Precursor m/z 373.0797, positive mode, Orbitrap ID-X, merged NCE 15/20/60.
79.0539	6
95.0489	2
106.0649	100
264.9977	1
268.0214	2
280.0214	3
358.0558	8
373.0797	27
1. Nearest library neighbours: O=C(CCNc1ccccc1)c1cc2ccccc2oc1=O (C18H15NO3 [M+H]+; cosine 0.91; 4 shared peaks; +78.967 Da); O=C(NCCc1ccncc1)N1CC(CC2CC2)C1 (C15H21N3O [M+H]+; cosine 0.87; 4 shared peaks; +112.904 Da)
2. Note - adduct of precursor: [M+H]+
3. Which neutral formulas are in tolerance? C11H21ClF3O6P (+2.1 ppm), C17H16N4O2S2 (+2.6 ppm), C12H18ClFN2O8 (-3.1 ppm), C13H16N4O7S (-4.2 ppm), C15H20Cl2F2O4 (+4.7 ppm); 83 CHNOPSFCl formulas within 5 ppm
4. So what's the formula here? C17H16N4O2S2
5. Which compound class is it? Thienopyrroles
6. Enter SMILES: Cn1c2cc([S+](C)[O-])sc2c2cnn(Cc3cccc(N)c3)c(=O)c21
